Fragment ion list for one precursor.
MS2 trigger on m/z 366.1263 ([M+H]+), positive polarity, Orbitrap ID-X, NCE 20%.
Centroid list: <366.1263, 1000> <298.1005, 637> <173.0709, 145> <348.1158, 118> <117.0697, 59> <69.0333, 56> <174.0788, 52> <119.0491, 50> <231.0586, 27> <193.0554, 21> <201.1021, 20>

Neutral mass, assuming [M+H]+: 366.1263 - 1.0073 = 365.1190 Da.
Of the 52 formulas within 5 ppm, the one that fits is C20H19N3O2S (-2.1 ppm, RDBE 13).
Fragment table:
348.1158 C20H18N3OS+, loss of water (H2O)
298.1005 C16H16N3OS+, loss of C4H4O
174.0788 C10H10N2O+, loss of C10H10NOS
173.0709 C10H9N2O+, loss of C10H11NOS
69.0333 C4H5O+, loss of C16H15N3OS
Which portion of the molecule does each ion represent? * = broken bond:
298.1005 *Nc1ccc(SCc2nnc(-c3ccccc3C)o2)cc1
174.0788 *Cc1nnc(-c2ccccc2C)o1
173.0709 *Cc1nnc(-c2ccccc2C)o1
69.0333 *C(=O)C1CC1
Which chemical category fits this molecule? Benzenoids > Benzene and substituted derivatives > Anilides
The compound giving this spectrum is N-[4-({[5-(2-METHYLPHENYL)-1,3,4-OXADIAZOL-2-YL]METHYL}SULFANYL)PHENYL]CYCLOPROPANECARBOXAMIDE, C20H19N3O2S, SMILES c1(SCc2nnc(-c3ccccc3C)o2)ccc(NC(=O)C2CC2)cc1.
